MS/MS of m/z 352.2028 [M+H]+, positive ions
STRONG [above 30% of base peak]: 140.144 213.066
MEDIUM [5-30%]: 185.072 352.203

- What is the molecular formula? C21H25N3O2
- How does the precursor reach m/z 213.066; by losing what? C9H17N
- Inferred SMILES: O=C(Cn1nc(-c2ccccc2)ccc1=O)N1CCCC2(CCCC2)C1
- Instrument: Bruker timsTOF Pro 2
- Energy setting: 20 eV
- Collision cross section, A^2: 184.0
